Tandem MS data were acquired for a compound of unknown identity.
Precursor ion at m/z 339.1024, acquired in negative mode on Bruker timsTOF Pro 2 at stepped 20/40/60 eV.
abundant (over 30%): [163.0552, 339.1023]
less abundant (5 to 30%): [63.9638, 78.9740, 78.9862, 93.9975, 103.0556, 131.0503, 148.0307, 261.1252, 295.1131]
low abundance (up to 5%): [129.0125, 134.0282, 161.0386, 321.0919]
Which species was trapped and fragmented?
[M-H]-
Give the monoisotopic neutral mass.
340.1093
Parent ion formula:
C15H19N2O5S-
Give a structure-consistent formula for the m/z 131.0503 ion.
C9H7O-
Empirical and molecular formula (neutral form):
C15H20N2O5S
Double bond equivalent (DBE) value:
7
Which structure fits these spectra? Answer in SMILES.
CS(=O)(=O)NC1CCN(C(=O)CCc2ccccc2C(=O)O)C1
